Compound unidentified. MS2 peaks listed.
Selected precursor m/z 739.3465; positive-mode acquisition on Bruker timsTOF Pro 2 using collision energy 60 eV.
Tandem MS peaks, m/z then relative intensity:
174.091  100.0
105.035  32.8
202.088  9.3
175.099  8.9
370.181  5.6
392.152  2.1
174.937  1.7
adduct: [2M+H]+
fragments: 174.091 C11H12NO+; 105.035 C7H5O+
diagnostic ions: 105.035 = benzoyl
formula: C20H23N3O4
rdbe: 11
smiles: c1(C2CCN(C(=O)C3CCCN3C(=O)c3ccccc3)CC2)cc(O)no1
